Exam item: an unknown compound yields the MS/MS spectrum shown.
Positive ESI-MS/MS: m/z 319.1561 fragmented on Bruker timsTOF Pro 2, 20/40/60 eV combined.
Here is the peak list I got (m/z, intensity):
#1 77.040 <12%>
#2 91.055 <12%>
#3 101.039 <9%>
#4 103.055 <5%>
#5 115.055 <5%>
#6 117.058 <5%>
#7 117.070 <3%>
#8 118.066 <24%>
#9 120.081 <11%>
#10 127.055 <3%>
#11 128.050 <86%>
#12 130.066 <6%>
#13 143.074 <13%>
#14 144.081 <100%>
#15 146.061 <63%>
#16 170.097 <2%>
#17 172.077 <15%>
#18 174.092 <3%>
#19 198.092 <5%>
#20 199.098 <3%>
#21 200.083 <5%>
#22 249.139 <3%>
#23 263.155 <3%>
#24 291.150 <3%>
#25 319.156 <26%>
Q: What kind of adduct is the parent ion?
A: [M+H]+
Q: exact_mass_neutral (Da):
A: 318.1481
Q: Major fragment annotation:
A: 146.061 C9H8NO+; 144.081 C10H10N+; 128.050 C9H6N+
Q: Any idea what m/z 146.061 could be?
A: C9H8NO+
Q: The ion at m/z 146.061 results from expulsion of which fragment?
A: C10H11N3
Q: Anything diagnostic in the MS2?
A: 91.055 = benzyl/tropylium; 77.040 = phenyl
Q: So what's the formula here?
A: C19H18N4O
Q: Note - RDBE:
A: 13
Q: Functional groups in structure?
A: amide, benzene ring
Q: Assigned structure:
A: Cc1c(CC(=O)N2CCc3ccccc32)nnn1-c1ccccc1
Q: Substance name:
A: 1-(2,3-dihydro-1H-indol-1-yl)-2-(5-methyl-1-phenyl-1H-1,2,3-triazol-4-yl)ethan-1-one
